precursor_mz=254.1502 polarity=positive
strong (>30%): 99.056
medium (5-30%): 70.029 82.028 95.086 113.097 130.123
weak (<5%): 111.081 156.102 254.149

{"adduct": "[M+H]+", "formula": "C12H19N3O3", "precursor_ion": "C12H20N3O3+", "fragments": "130.123 C7H16NO+, 113.097 C7H13O+, 99.056 C4H7N2O+, 95.086 C7H11+, 82.028 C4H4NO+, 70.029 C3H4NO+", "groups": "urea", "smiles": "CC(NC(=O)NCc1ccon1)C1CCCCO1", "name": "1-[1-(oxan-2-yl)ethyl]-3-[(1,2-oxazol-3-yl)methyl]urea", "instrument": "Bruker timsTOF Pro 2", "collision_energy": "stepped 20/40/60 eV", "ccs": "153.9"}
